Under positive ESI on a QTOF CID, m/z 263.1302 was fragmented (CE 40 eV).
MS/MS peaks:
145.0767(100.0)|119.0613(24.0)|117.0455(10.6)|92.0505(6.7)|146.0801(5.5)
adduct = [M+H]+
neutral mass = 262.1218
precursor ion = C16H15N4+
fragments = 145.0767 C9H9N2+, 119.0613 C7H7N2+, 117.0455 C7H5N2+, 92.0505 C6H6N+
formula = C16H14N4
rdbe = 12
groups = aniline nitrogen, nitrile, benzene ring, pyridine, imidazole
smiles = Cc1cccc2nc(CNc3cccc(C#N)c3)cn12
